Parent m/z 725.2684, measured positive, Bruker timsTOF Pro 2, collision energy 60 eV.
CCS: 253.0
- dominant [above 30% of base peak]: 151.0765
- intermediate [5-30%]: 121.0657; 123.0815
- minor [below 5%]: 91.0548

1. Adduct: [2M+H]+
2. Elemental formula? C18H22N2O4S
3. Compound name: N-cyclopropyl-3-{[(2,5-dimethoxyphenyl)methyl]amino}benzene-1-sulfonamide
4. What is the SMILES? COc1ccc(OC)c(CNc2cccc(S(=O)(=O)NC3CC3)c2)c1
